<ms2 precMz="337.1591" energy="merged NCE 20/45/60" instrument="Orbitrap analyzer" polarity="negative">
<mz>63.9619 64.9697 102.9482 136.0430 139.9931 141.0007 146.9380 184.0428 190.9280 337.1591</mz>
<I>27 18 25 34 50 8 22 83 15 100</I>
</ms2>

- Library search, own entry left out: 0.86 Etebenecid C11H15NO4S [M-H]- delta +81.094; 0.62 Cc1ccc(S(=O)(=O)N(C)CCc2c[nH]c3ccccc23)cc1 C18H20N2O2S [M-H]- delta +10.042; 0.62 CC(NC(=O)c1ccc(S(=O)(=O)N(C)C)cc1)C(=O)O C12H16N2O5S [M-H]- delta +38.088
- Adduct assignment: [M-H]-
- Formula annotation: C17H26N2O3S
- Top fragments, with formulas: 184.0428 C8H10NO2S-; 141.0007 C6H5O2S-; 139.9931 C6H4O2S-; 136.0430 C4H10NO2S-; 64.9697 HO2S-; 63.9619 O2S-
- Best-matching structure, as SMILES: S(=O)(=O)(c1ccc(C(=O)NC2CCCCC2)cc1)N(CC)CC
- Name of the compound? N-cyclohexyl-4-(diethylsulfamoyl)benzamide
